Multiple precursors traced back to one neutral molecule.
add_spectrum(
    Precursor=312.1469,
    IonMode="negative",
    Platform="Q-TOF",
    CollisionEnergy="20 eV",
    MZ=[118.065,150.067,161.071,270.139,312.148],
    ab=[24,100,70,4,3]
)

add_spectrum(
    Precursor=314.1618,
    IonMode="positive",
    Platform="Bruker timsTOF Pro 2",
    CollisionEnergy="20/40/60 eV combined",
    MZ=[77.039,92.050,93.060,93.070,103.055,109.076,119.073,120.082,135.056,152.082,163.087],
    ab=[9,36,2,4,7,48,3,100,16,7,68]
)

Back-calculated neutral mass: 313.1542 from 312.1469 as [M-H]-; 313.1545 from 314.1618 as [M+H]+.
1. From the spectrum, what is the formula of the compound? C16H19N5O2
2. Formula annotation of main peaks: from the [M-H]- precursor, 161.071 C9H9N2O-; 150.067 C7H8N3O-; 118.065 C8H8N-
3. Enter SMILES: CC(NC(=O)NCc1ccccn1)c1ccc(NC(N)=O)cc1
